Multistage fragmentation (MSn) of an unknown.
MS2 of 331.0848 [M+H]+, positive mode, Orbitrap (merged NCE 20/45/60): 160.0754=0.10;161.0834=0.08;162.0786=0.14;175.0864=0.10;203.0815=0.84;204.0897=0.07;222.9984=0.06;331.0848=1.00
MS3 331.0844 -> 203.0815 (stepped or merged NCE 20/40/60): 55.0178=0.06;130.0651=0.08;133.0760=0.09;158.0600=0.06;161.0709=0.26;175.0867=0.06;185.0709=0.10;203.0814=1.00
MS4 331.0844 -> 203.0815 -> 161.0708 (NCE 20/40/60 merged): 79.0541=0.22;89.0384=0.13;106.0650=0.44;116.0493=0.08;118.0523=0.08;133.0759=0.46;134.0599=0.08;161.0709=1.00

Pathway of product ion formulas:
C17H16ClN2O3+ -(C6H5ClO)-> C11H11N2O2+ -(C2H2O)-> C9H9N2O+
1. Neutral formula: C17H15ClN2O3
2. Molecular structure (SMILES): O=C(COc1ccc(Cl)cc1)Nc1ccc2c(c1)CCC(=O)N2
